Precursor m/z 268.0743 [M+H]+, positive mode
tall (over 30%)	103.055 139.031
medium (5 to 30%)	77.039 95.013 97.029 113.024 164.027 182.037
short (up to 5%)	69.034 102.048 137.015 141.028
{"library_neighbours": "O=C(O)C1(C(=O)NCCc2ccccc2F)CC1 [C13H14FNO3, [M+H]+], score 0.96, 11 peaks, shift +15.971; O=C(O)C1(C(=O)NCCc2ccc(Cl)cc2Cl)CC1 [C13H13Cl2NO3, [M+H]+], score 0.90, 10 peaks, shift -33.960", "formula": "C13H14ClNO3", "fragments": "182.037 C9H9ClNO+, 164.027 C9H7ClN+, 139.031 C8H8Cl+, 113.024 C5H5O3+, 103.055 C8H7+, 97.029 C5H5O2+, 95.013 C5H3O2+, 77.039 C6H5+", "diagnostic_ions": "77.039 = phenyl", "smiles": "C(=O)(O)C1(C(=O)NCCc2ccccc2Cl)CC1", "instrument": "Bruker timsTOF Pro 2", "collision_energy": "40 eV", "ccs": "156.1"}
